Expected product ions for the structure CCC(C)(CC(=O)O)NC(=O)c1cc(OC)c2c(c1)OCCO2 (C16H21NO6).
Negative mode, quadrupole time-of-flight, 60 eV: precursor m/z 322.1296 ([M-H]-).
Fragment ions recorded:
Ion m/z;Int.
150.0325;100
137.0252;15
132.0080;8
160.0386;7
208.0605;3
CCS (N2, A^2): 182.2
